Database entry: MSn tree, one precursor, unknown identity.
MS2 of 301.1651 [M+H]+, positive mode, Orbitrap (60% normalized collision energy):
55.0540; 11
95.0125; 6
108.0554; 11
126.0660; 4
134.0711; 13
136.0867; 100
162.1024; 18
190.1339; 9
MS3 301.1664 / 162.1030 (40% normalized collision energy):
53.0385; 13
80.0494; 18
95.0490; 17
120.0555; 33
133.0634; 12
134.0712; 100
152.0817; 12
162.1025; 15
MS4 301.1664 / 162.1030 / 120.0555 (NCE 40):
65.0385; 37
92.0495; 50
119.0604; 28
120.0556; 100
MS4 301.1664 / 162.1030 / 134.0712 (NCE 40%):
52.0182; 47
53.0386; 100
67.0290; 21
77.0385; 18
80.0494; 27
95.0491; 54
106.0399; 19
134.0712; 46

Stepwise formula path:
C16H21N4O2+, minus C7H9NO2 gives C9H12N3+, minus C3H6 gives C6H6N3+
C16H21N4O2+, minus C7H9NO2 gives C9H12N3+, minus C2H4 gives C7H8N3+
Formula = C16H20N4O2
Smiles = O=C(NC1CCN(c2cc(C3CC3)[nH]n2)CC1)c1ccco1
